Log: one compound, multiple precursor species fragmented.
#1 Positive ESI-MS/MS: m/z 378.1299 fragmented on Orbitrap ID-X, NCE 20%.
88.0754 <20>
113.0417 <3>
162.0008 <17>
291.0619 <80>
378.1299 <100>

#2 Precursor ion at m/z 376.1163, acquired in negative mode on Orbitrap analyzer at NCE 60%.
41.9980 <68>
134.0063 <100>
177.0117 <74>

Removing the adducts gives 377.1226 from 378.1299 as [M+H]+, 377.1236 from 376.1163 as [M-H]-.
Elemental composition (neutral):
C18H23N3O2S2
Identify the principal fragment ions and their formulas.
from the [M-H]- precursor, 41.9980 CNO-
SMILES:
O=C(NCC1(N2CCOCC2)CCSCC1)c1ccc2ncsc2c1
